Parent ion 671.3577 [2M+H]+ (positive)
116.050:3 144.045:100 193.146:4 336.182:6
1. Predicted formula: C19H21N5O
2. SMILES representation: Cc1ccc(NC2CCN(C(=O)c3ccc4cc[nH]c4c3)CC2)nn1
3. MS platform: Bruker timsTOF Pro 2
4. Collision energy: 60 eV
5. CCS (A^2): 257.9
